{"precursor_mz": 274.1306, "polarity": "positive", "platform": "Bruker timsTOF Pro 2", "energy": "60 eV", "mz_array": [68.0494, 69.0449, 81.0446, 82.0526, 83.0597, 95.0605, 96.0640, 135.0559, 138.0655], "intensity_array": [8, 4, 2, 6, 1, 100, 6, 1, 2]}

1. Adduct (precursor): [M+H]+
2. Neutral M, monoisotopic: 273.1226
3. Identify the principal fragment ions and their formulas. 95.0605 C5H7N2+, 82.0526 C4H6N2+, 69.0449 C3H5N2+
4. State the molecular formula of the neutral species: C13H15N5O2
5. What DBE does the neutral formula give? 9
6. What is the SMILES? n1c(C(=O)NCCc2ncc[nH]2)cc(=O)[nH]c1C1CC1
